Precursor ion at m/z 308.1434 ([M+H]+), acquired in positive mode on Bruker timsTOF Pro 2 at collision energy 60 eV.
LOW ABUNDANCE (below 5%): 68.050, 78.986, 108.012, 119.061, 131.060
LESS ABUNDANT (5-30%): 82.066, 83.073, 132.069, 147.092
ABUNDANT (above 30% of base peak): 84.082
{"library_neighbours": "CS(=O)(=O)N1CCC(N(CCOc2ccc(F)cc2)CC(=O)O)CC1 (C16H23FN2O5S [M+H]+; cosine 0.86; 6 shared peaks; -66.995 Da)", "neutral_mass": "307.1354", "candidate_formulas": "C15H21N3O2S (+2.2 ppm), C12H19F6NO (-3.1 ppm), C20H18FNO (-3.6 ppm), C12H20ClF2N5 (-4.6 ppm); 30 CHNOPSFCl formulas within 10 ppm", "formula": "C15H21N3O2S", "precursor_ion": "C15H22N3O2S+", "fragments": "132.069 C8H8N2+, 84.082 C5H10N+, 82.066 C5H8N+", "rdbe": "7", "smiles": "C1CCC(n2c(CC)nc3ccccc32)CN1S(C)(=O)=O"}
